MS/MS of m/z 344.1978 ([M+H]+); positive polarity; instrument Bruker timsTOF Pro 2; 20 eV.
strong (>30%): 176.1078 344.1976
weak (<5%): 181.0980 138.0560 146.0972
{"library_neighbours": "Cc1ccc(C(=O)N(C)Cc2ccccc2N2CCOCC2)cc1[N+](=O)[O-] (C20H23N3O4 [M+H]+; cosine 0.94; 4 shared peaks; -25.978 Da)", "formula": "C19H25N3O3", "fragments": "181.0980 C9H13N2O2+; 176.1078 C11H14NO+", "groups": "amide, aniline nitrogen, benzene ring, morpholine", "smiles": "Cc1noc(C)c1CC(=O)N(C)Cc1ccccc1N1CCOCC1", "name": "2-(3,5-dimethyl-1,2-oxazol-4-yl)-N-methyl-N-{[2-(morpholin-4-yl)phenyl]methyl}acetamide"}
